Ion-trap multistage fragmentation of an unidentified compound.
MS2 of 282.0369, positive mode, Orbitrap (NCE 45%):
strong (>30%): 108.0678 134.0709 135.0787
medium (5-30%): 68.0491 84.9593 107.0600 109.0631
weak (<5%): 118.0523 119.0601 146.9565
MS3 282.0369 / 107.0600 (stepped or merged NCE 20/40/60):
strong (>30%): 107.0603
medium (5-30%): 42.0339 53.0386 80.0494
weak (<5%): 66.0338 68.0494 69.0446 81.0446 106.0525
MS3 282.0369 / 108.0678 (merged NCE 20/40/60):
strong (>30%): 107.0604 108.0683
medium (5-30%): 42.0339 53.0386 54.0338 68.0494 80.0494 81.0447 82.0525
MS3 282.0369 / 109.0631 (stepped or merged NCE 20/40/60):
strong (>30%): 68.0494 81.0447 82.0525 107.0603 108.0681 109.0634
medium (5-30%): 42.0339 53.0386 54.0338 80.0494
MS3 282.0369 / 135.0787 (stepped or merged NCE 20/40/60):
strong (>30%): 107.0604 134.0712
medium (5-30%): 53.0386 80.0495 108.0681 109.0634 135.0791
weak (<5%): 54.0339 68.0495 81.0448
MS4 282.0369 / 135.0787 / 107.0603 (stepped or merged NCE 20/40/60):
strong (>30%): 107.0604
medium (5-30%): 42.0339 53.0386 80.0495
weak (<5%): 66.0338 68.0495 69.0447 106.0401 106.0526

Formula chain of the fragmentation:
C11H12N3O2S2+, minus C5H5NO2S2 gives C6H7N2+
C11H12N3O2S2+, minus C5H4NO2S2 gives C6H8N2+
C11H12N3O2S2+, minus C6H5O2S2 gives C5H7N3+
C11H12N3O2S2+, minus C4H3O2S2 gives C7H9N3+, minus CH2N gives C6H7N2+
How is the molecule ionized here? [M+H]+. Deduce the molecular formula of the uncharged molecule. C11H11N3O2S2. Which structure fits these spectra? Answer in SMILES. c1(S(=O)(=O)Nc2cnc(C3CC3)nc2)ccsc1.
